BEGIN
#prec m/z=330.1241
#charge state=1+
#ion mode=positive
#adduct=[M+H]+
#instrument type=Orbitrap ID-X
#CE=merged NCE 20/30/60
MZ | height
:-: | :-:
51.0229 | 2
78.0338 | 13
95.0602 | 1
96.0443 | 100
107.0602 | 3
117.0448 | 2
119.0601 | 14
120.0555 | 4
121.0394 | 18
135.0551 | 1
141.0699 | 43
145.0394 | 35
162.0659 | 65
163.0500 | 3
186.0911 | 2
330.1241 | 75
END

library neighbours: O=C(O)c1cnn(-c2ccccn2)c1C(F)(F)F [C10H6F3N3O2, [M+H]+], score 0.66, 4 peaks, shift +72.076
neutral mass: 329.1164
candidate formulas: C12H17ClFN7O (+0.3 ppm), C14H20ClF4NO (-0.4 ppm), C13H15N9S (-0.9 ppm), C20H15N3O2 (+1.2 ppm), C10H21F2N5OS2 (+3.8 ppm); 30 CHNOPSFCl formulas within 5 ppm
formula: C20H15N3O2
fragments: 162.0659 C8H8N3O+; 145.0394 C8H5N2O+; 141.0699 C11H9+; 119.0601 C7H7N2+; 78.0338 C5H4N+
rdbe: 15
smiles: c1cc(CC(=O)Nc2cc(-c3ccccn3)no2)c2ccccc2c1
name: 2-(NAPHTHALEN-1-YL)-N-[3-(PYRIDIN-2-YL)-1,2-OXAZOL-5-YL]ACETAMIDE
